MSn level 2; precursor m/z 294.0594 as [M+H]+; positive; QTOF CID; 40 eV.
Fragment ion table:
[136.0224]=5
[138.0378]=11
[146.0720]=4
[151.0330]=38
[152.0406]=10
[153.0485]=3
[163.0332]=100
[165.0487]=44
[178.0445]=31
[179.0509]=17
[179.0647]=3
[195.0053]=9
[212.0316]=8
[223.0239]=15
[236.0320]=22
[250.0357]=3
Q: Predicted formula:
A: C10H11N7S2
Q: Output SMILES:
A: [nH]1nnnc1CSc1nc(N)c2c(C)c(C)sc2n1
